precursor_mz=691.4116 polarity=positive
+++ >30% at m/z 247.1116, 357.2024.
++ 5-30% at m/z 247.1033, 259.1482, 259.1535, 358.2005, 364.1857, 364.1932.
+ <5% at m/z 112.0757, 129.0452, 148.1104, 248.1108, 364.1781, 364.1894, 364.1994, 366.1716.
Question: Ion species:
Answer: [2M+Na]+
Question: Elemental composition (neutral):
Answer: C16H26N6O2
Question: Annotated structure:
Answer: Cc1noc(CC2(O)CCCN(Cc3nnc(C(C)C)n3C)C2)n1
Question: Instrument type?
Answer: Bruker timsTOF Pro 2
Question: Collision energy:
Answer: 20/40/60 eV combined
Question: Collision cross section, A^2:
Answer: 253.2
